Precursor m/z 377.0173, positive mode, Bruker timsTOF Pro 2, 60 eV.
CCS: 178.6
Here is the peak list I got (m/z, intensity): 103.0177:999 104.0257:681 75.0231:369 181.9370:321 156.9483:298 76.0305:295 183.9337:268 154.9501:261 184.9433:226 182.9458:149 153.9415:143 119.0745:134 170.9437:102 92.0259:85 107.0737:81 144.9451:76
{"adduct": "[M+H]+", "formula": "C13H17BrN2O4S", "smiles": "CN(C)S(=O)(=O)c1cc(C(=O)N2CC(C)(O)C2)ccc1Br"}
